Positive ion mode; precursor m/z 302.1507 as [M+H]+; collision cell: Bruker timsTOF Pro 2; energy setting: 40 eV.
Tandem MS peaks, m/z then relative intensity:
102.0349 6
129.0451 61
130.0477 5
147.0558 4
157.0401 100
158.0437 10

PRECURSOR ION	C16H20N3O3+
FORMULA	C16H19N3O3
SMILES	c1ccc2nccnc2c1C(=O)N1CC(OC)CC1COC
